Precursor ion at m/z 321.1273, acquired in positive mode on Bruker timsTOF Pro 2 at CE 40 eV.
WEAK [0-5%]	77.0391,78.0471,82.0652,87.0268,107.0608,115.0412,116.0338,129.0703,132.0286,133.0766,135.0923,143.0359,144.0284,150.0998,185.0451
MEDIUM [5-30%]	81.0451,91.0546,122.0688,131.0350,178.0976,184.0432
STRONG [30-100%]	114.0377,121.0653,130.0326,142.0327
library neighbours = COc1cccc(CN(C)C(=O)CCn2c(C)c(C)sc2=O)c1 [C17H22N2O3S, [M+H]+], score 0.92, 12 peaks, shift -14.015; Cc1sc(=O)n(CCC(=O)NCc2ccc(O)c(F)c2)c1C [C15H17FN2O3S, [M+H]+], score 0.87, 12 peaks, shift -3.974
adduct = [M+H]+
candidate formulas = C16H20N2O3S (+1.7 ppm), C8H16F4N6O3 (-6.2 ppm), C13H22Cl2N4O (+9.2 ppm), C14H19F3N2OS (+9.4 ppm); 55 CHNOPSFCl formulas within 10 ppm
formula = C16H20N2O3S
smiles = COc1cccc(CNC(=O)CCn2c(C)c(C)sc2=O)c1
